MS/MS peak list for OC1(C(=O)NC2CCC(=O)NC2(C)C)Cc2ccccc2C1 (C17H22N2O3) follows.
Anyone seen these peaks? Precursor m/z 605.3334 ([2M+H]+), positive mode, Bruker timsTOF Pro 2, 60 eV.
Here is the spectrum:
strong (>30%): 126.092
medium (5-30%): 84.082 117.070 143.119 285.159
weak (<5%): 83.086 98.097 109.065 133.067 169.099
Collision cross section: 246.1
